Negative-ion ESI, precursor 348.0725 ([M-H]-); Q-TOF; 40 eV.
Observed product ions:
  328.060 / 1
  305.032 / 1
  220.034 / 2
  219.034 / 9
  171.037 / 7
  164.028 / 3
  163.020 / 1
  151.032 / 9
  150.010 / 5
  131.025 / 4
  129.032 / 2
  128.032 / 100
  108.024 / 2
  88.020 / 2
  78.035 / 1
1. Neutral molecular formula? C17H14ClF2N3O
2. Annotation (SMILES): O=C(NCCc1c[nH]c2c(Cl)cccc12)C(F)(F)c1cccnc1
